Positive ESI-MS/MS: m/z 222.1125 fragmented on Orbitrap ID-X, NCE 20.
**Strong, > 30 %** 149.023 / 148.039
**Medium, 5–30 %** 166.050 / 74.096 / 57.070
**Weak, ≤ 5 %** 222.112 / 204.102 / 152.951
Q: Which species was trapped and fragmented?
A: [M+H]+
Q: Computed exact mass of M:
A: 221.1052
Q: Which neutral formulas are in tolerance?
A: C12H15NO3 (+0.1 ppm), C10H17F2NS (+1.1 ppm), C7H16ClN5O (+4.0 ppm), C6H16N5O2P (+4.8 ppm)
Q: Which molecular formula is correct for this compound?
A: C12H15NO3
Q: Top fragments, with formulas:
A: 166.050 C8H8NO3+; 149.023 C8H5O3+; 148.039 C8H6NO2+; 74.096 C4H12N+; 57.070 C4H9+
Q: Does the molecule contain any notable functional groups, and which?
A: carboxylic acid; amide; benzene ring
Q: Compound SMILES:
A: CC(C)(C)NC(=O)c1ccccc1C(=O)O
